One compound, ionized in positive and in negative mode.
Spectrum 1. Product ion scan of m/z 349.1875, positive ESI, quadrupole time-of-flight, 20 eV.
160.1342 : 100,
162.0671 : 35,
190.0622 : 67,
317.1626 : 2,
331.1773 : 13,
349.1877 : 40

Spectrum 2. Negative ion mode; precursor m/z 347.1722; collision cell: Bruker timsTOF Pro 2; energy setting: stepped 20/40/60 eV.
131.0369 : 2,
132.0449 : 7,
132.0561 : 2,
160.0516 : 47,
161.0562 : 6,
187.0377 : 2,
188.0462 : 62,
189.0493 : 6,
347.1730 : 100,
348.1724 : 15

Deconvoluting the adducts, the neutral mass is 348.1802 from 349.1875 as [M+H]+; 348.1795 from 347.1722 as [M-H]-.
{"formula": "C17H24N4O4", "fragments": "from the [M+H]+ precursor, 331.1773 C17H23N4O3+, 190.0622 C9H8N3O2+, 162.0671 C8H8N3O+, 160.1342 C8H18NO2+", "smiles": "COCC1CN(C(=O)Cc2c(C)[nH]c3ccnn3c2=O)CC(C)(C)O1"}
